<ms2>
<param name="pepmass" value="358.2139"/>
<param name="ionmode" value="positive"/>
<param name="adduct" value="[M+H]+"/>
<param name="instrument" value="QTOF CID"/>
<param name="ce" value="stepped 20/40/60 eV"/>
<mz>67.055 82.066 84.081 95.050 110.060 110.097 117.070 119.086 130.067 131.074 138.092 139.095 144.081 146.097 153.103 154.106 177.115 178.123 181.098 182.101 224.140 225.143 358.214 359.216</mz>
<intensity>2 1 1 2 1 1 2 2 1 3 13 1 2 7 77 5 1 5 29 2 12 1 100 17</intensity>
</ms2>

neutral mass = 357.2052
candidate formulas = C14H33Cl2N5O (+1.1 ppm), C20H27N3O3 (+3.9 ppm), C15H28ClN7O (+6.3 ppm); 39 CHNOPSFCl formulas within 10 ppm
formula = C20H27N3O3
fragments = 224.140 C11H18N3O2+; 181.098 C9H13N2O2+; 178.123 C11H16NO+; 153.103 C8H13N2O+; 146.097 C10H12N+; 138.092 C8H12NO+
groups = imide; tertiary amine; urea; benzene ring; morpholine
smiles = Cc1ccccc1C1CN(CCN2C(=O)NC3(CCCC3)C2=O)CCO1
